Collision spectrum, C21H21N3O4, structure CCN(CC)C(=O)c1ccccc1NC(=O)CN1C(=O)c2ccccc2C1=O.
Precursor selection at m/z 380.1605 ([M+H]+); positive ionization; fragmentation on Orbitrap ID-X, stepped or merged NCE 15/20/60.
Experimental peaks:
> 30 %: 74.0960 160.0392 289.0609 307.0712
5–30 %: 104.0256 245.0709 261.0656
≤ 5 %: 105.0334 133.0283 190.0650 233.0710 262.0497
